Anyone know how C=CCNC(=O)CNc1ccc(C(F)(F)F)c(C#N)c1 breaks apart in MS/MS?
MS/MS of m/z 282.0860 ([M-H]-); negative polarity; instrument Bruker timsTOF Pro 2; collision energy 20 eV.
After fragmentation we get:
Tall (>30%): [159.036	170.022	225.028	282.086]
Medium (5-30%): [181.028	194.072	199.049	205.023]
Collision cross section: 157.2
